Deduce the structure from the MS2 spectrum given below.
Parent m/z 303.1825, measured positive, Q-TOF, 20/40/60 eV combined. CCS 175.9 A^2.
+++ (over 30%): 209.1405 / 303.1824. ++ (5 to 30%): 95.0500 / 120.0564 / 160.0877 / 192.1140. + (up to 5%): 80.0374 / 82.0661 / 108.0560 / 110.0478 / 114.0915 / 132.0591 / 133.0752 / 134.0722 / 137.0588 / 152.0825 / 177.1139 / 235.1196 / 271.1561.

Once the [M+H]+ adduct is accounted for, M = 303.1825 - 1.0073 = 302.1752 Da.
How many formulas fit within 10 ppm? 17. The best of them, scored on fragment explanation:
C13H23FN4O3 -0.6 ppm, 97%
C14H27N2O3P -2.3 ppm, 99%
C16H22N4O2 +3.1 ppm, 99%
C9H19FN10O +8.2 ppm, 99%
Tied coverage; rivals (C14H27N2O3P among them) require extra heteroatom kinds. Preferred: C16H22N4O2, +3.1 ppm, RDBE 8.
Explained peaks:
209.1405 C10H17N4O+, loss of C6H6O
192.1140 C10H14N3O+, loss of C6H9NO
160.0877 C9H10N3+, loss of C7H13NO2
120.0564 C6H6N3+, loss of C10H17NO2
95.0500 C6H7O+, loss of C10H16N4O
Bond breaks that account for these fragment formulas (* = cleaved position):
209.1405 *NCC1CC(OC)CN1c1ccncn1
192.1140 *CC1CC(OC)CN1c1ccncn1
160.0877 *CC1CC(*)CN1c1ccncn1
95.0500 *C(=O)C=C1CCC1
All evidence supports C16H22N4O2 with the connectivity c1nccc(N2CC(OC)CC2CNC(=O)C=C2CCC2)n1.
